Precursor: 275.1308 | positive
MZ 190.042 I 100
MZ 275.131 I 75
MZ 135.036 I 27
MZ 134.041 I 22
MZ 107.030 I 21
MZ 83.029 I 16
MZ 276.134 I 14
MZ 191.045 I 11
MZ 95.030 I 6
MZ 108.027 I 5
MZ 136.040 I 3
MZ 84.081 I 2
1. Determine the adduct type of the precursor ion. [M+H]+
2. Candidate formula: C14H15FN4O
3. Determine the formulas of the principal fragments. 190.042 C9H5FN3O+, 95.030 C6H4F+
4. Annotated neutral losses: C5H11N (piperidine) to 190.042
5. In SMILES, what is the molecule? O=C(c1cnn(-c2ccc(F)cc2)n1)N1CCCCC1
6. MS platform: Bruker timsTOF Pro 2
7. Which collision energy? stepped 20/40/60 eV
8. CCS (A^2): 161.8
